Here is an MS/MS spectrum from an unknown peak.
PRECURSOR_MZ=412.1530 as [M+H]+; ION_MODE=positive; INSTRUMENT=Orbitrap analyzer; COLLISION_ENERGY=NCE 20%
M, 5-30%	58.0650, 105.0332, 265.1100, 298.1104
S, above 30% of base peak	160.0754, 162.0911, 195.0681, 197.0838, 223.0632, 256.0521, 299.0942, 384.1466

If [M+H]+ is correct, the neutral compound is 412.1530 - 1.0073 = 411.1457 Da.
formula_candidates=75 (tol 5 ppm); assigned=C21H22ClN5O2; error=-1.2 ppm; rdbe=13
Interpretation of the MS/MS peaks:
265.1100 C14H18ClN2O+, loss of C7H5N3O
223.0632 C11H12ClN2O+, loss of C10H11N3O
197.0838 C10H14ClN2+, loss of C11H9N3O2
195.0681 C10H12ClN2+, loss of C11H11N3O2
58.0650 C3H8N+, loss of C18H15ClN4O2
These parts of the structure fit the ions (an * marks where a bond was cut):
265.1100 *C(CC)C(=O)N1CCN(c2cccc(Cl)c2)CC1
223.0632 *C(=O)N1CCN(c2cccc(Cl)c2)CC1
197.0838 *N1CCN(c2cccc(Cl)c2)CC1
195.0681 *N1CCN(c2cccc(Cl)c2)CC1
Formula C21H22ClN5O2 - structure CCC(C(=O)N1CCN(c2cccc(Cl)c2)CC1)n1nnc2ccccc2c1=O.
